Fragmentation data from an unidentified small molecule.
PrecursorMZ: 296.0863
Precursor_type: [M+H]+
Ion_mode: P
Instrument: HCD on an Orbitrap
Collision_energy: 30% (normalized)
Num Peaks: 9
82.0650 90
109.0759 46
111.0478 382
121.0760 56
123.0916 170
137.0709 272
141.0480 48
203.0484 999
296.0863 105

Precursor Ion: C13H15FN3O2S+
Fragments: 141.0480 C6H9N2S+, 123.0916 C7H11N2+, 121.0760 C7H9N2+
Formula: C13H14FN3O2S
Smiles: c1cc(NS(=O)(=O)c2cn3c(n2)CCCC3)ccc1F
